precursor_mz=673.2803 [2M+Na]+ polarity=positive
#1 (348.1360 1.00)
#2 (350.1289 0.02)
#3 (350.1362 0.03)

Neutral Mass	325.1460
Formula	C15H23N3O3S
Instrument	Bruker timsTOF Pro 2
Collision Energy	40 eV
Ccs	265.9
